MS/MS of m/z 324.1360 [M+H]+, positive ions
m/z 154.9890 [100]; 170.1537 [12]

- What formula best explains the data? C17H22ClNO3
- Precursor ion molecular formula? C17H23ClNO3+
- Fragment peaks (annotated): 170.1537 C10H20NO+; 154.9890 C7H4ClO2+
- Structure, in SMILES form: O=C(c1ccc(O)c(Cl)c1)N1CCC(C2CCOCC2)CC1
- Which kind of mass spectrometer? Orbitrap ID-X
- CE: NCE 45%
